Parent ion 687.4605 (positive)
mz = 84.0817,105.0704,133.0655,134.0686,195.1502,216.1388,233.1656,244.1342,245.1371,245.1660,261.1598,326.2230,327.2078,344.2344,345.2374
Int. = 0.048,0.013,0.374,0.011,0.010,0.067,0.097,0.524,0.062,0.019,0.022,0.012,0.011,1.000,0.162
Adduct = [2M+H]+
Formula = C20H29N3O2
Precursor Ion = C40H59N6O4+
Diagnostic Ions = 84.0817 = tetrahydropyridinium (piperidine type)
Groups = amide; primary amine; benzene ring; piperidine
Smiles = C(=O)(c1cc(C)cc(C)c1)N1CCCC(C(=O)N2CCCC(N)C2)C1
Name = (3R)-1-[1-(3,5-dimethylbenzoyl)piperidine-3-carbonyl]piperidin-3-amine
Instrument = Bruker timsTOF Pro 2
Collision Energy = 60 eV
Ccs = 257.2
